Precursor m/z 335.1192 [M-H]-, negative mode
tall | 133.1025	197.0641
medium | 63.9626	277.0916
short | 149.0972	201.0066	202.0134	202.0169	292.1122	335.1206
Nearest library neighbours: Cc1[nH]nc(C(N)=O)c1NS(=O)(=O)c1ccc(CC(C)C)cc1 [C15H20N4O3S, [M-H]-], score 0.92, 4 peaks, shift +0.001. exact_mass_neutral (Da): 336.1256. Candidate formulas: C13H14F2N8O (+1.8 ppm), C15H20N4O3S (+2.6 ppm), C12H24N4O3S2 (-7.5 ppm), C14H25Cl2F3O (+9.0 ppm); 65 CHNOPSFCl formulas within 10 ppm. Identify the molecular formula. C15H20N4O3S. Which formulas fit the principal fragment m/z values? 292.1122 C14H18N3O2S-, 197.0641 C10H13O2S-, 133.1025 C10H13-, 63.9626 O2S-. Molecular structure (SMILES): Cc1cc(C)c(C)c(S(=O)(=O)Nc2cnn(CC(N)=O)c2)c1C. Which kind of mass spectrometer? Bruker timsTOF Pro 2. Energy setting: 40 eV. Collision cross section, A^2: 175.2.
